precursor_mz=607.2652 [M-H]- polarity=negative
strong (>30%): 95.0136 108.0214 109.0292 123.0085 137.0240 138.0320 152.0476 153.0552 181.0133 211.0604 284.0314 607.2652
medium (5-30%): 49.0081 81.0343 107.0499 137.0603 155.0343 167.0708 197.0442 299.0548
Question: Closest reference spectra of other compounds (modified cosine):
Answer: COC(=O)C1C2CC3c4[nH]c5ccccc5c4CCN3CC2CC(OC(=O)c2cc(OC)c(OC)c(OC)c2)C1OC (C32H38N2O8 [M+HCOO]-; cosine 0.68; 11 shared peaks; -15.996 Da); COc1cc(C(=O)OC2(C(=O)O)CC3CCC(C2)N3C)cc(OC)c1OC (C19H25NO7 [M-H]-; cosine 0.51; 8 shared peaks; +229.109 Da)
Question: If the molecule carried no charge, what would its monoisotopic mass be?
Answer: 608.2734
Question: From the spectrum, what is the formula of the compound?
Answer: C33H40N2O9
Question: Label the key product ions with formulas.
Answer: 211.0604 C10H11O5-; 153.0552 C8H9O3-; 138.0320 C7H6O3-
Question: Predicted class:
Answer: Alkaloids and derivatives / Yohimbine alkaloids
Question: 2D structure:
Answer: COC(=O)C1C2CC3c4[nH]c5cc(OC)ccc5c4CCN3CC2CC(OC(=O)c2cc(OC)c(OC)c(OC)c2)C1OC
Question: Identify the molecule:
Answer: reserpine
Question: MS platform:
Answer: Orbitrap ID-X, MSn scans merged into one pseudo-MS2
Question: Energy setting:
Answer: merged NCE 20/30/40/45/60
